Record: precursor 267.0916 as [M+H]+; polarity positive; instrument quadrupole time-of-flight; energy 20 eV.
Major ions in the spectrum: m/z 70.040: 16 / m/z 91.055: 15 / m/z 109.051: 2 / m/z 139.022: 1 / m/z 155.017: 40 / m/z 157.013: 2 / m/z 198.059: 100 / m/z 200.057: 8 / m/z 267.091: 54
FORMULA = C11H14N4O2S
SMILES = Cc1ccc(S(=O)(=O)NCCn2cncn2)cc1
NAME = 4-methyl-N-[2-(1H-1,2,4-triazol-1-yl)ethyl]benzene-1-sulfonamide
